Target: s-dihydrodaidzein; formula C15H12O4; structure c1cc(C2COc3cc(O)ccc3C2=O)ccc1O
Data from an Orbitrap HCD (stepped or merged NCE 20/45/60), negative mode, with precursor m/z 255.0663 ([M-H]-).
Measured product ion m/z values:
strong (>30%): 91.0182 [C6H3O-] 149.0236 [C8H5O3-] 255.0660 [C15H11O4-]
medium (5-30%): 93.0339 [C6H5O-] 121.0288 [C7H5O2-] 135.0080 [C7H3O3-] 153.0185
weak (<5%): 41.0028 [C2HO-] 119.0496 [C8H7O-] 133.0288 [C8H5O2-] 148.0157 [C8H4O3-]
